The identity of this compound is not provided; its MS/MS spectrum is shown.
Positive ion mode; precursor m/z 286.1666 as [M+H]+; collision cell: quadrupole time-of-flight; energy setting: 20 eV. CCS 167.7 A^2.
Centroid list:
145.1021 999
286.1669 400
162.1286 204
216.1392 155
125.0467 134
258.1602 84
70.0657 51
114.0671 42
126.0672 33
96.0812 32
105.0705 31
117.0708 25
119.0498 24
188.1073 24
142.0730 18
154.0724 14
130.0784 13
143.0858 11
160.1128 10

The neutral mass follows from [M+H]+ as 286.1666 - 1.0073 = 285.1593 Da.
For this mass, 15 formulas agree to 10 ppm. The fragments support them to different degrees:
C7H21ClFN9 +0.3 ppm, 78%
C15H19N5O +1.3 ppm, 100%
C12H20FN5O2 -2.7 ppm, 94%
C13H24N3O2P -4.5 ppm, 85%
C10H19F4N5 +5.8 ppm, 85%
best_formula=C15H19N5O ppm_error=+1.3 rdbe=9
Going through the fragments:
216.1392 C14H18NO+, loss of CH2N4
162.1286 C11H16N+, loss of C4H4N4O
145.1021 C11H13+, loss of C4H7N5O
125.0467 C4H5N4O+, loss of C11H15N
105.0705 C8H9+, loss of C7H11N5O
96.0812 C6H10N+, loss of C9H10N4O
70.0657 C4H8N+, loss of C11H12N4O; pyrrolinium (proline/pyrrolidine immonium)
Fragment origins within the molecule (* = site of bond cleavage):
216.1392 *CCC(=O)N1CCCC1c1ccc(C)cc1
162.1286 *N1CCCC1c1ccc(C)cc1
145.1021 *CCCC(*)c1ccc(C)cc1
125.0467 *C(=O)CCc1nn[nH]n1
Output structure Cc1ccc(C2CCCN2C(=O)CCc2nn[nH]n2)cc1, formula C15H19N5O.
